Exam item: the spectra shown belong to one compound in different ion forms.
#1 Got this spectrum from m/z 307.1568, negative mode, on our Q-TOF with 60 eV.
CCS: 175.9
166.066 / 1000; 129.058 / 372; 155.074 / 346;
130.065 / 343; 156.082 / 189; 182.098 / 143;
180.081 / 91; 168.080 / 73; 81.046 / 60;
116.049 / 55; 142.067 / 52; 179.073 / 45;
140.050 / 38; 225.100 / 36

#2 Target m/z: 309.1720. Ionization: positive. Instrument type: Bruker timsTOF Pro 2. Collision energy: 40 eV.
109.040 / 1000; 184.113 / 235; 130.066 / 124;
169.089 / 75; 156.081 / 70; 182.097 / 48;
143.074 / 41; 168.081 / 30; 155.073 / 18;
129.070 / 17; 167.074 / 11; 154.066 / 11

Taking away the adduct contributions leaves 308.1641 from 307.1568 as [M-H]-; 308.1647 from 309.1720 as [M+H]+.
{"formula": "C18H20N4O", "fragments": "from the [M+H]+ precursor, 184.113 C13H14N+; 169.089 C12H11N+; 156.081 C11H10N+; 130.066 C9H8N+; 109.040 C5H5N2O+", "smiles": "[nH]1c(C2CCCCN2C(=O)c2ccnn2C)cc2ccccc12"}
